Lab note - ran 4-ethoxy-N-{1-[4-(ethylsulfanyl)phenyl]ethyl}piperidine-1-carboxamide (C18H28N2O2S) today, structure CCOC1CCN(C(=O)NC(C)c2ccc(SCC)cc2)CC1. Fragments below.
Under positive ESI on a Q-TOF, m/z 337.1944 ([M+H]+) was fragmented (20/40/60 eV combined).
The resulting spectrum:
(165.074 1.00) = C10H13S+; (135.027 0.18) = C8H7S+; (137.042 0.17) = C8H9S+; (156.103 0.14) = C8H14NO2+; (104.062 0.10) = C8H8+; (136.034 0.09) = C8H8S+; (84.081 0.09) = C5H10N+; (103.054 0.08) = C8H7+; (167.071 0.06); (109.011 0.05) = C6H5S+
(130.123 0.05) = C7H16NO+; (91.054 0.05) = C7H7+; (128.071 0.04) = C6H10NO2+; (199.145 0.03) = C10H19N2O2+
CCS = 190.4
